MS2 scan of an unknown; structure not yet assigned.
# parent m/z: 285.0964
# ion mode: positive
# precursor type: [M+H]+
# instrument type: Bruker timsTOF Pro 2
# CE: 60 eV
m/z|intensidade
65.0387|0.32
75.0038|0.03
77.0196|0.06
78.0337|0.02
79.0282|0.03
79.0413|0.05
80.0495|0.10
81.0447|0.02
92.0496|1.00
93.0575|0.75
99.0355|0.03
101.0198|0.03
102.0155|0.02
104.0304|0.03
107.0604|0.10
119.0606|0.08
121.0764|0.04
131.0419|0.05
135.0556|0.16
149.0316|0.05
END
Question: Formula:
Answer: C12H11F3N4O
Question: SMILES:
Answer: O=C(Cn1ccc(C(F)(F)F)n1)NCc1cccnc1
